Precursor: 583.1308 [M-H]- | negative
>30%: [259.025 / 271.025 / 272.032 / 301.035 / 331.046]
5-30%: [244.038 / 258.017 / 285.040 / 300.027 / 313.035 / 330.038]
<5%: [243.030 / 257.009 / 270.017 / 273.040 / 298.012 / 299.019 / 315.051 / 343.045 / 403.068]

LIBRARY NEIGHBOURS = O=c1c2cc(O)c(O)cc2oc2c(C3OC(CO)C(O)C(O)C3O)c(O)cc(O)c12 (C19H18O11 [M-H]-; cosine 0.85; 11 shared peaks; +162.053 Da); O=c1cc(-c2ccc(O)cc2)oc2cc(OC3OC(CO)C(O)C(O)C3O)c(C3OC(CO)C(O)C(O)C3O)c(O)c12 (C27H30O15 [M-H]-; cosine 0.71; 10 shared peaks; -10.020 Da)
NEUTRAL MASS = 584.1377
FORMULA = C25H28O16
FRAGMENTS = 331.046 C16H11O8-, 301.035 C15H9O7-, 272.032 C14H8O6-, 271.025 C14H7O6-, 259.025 C13H7O6-
CLASS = Benzopyrans
SMILES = O=c1c2cc(OC3OC(CO)C(O)C(O)C3O)c(O)cc2oc2cc(O)c(C3OC(CO)C(O)C(O)C3O)c(O)c12
NAME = Neomangiferin
INSTRUMENT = Orbitrap ID-X
COLLISION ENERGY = 60% (normalized)
